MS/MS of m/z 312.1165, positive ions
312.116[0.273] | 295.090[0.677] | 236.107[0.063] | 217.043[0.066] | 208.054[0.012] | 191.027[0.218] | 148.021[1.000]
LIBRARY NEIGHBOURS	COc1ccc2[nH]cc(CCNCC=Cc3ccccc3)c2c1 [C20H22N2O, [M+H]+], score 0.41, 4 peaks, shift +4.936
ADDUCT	[M+H]+
FORMULA	C17H17N3OS
FRAGMENTS	295.090 C17H15N2OS+, 236.107 C16H14NO+, 217.043 C11H9N2OS+, 191.027 C9H7N2OS+, 148.021 C8H6NS+
SMILES	COc1cccc(C2=NN(C(N)=S)C(c3ccccc3)C2)c1
INSTRUMENT	Orbitrap ID-X
COLLISION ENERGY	20% (normalized)
